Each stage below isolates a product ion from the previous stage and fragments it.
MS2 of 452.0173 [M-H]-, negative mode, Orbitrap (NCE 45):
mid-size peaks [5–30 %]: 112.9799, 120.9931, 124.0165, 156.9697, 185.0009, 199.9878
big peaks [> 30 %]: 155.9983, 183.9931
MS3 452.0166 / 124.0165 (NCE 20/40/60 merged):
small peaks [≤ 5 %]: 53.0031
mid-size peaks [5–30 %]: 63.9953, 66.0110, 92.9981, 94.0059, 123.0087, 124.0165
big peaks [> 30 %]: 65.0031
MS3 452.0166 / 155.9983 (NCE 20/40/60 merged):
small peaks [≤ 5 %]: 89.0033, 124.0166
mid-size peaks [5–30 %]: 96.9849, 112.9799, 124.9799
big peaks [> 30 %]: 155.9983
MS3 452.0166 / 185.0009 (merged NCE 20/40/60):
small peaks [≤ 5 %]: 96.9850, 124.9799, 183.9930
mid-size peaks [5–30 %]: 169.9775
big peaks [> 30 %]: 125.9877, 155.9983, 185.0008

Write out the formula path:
C20H13ClF2NO5S-, minus C13H8F2NO3S gives C7H5ClO2-
Question: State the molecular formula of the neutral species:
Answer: C20H14ClF2NO5S
Question: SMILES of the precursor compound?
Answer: COC(=O)c1cc(Cl)c(O)c(S(=O)(=O)Nc2cc(-c3ccccc3)c(F)cc2F)c1
